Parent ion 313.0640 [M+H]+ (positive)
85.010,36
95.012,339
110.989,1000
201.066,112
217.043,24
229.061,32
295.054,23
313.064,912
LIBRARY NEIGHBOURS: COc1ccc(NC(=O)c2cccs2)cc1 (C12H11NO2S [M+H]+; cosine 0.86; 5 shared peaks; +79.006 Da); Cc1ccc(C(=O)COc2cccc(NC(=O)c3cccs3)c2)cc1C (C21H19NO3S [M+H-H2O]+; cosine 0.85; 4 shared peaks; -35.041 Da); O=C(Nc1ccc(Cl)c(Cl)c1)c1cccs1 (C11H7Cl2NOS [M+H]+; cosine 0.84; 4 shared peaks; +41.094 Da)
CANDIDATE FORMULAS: C16H12N2O3S (-0.4 ppm), C8H14ClFN6O2S (-1.4 ppm), C9H18ClN4O2PS (-3.0 ppm), C11H15F3N2OS2 (-3.4 ppm); 39 CHNOPSFCl formulas within 5 ppm
FORMULA: C16H12N2O3S
SMILES: c1(NC(=O)c2cccs2)ccc(NC(=O)c2ccco2)cc1
INSTRUMENT: Orbitrap ID-X
COLLISION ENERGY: stepped or merged NCE 20/45/60
